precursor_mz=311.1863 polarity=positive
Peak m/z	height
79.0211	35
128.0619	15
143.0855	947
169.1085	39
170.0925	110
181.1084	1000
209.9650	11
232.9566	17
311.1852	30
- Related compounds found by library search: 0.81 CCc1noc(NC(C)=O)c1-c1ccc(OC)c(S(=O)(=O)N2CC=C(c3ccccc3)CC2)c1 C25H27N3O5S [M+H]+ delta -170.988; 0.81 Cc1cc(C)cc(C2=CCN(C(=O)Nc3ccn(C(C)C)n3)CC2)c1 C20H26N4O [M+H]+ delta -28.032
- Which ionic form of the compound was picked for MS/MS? [M+H]+
- Neutral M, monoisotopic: 310.1794
- Formula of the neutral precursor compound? C18H22N4O
- Major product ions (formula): 181.1084 C8H13N4O+, 169.1085 C7H13N4O+, 143.0855 C11H11+
- Canonical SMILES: c1ccccc1C1=CCN(C(=O)c2nnn(C(C)C)c2C)CC1
- Instrument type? Orbitrap ID-X
- Energy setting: NCE 15%
